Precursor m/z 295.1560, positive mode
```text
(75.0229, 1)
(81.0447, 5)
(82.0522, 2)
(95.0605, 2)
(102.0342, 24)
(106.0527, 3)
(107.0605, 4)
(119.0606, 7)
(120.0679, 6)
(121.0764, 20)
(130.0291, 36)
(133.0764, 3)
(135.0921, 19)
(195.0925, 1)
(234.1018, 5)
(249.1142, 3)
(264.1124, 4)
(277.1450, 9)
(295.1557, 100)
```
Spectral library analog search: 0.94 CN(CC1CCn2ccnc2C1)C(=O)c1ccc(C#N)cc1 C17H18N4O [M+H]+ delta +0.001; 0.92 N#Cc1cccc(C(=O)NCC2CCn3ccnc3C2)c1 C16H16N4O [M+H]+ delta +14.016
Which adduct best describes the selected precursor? [M+H]+
Neutral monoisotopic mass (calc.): 294.1481
Which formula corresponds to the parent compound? C17H18N4O
Annotate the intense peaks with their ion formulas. 277.1450 C17H17N4+; 135.0921 C8H11N2+; 130.0291 C8H4NO+; 121.0764 C7H9N2+; 120.0679 C7H8N2+; 119.0606 C7H7N2+; 102.0342 C7H4N+; 81.0447 C4H5N2+
Any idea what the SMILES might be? CN(CC1CCn2ccnc2C1)C(=O)c1cccc(C#N)c1
Which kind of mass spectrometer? Bruker timsTOF Pro 2
Energy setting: 20/40/60 eV combined
CCS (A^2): 175.3
